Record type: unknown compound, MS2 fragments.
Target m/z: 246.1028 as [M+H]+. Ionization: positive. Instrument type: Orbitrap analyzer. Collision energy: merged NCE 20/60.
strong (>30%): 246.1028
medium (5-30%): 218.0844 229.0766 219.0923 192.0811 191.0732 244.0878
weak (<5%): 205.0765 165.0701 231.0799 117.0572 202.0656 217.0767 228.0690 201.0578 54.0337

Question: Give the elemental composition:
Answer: C16H11N3
Question: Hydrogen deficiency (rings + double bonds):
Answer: 13
Question: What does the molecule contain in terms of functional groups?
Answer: nitrile; benzene ring; pyridine; indole
Question: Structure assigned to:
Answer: Paprotrain
Question: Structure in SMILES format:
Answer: c1ccc2c(C(C#N)=Cc3cccnc3)c[nH]c2c1
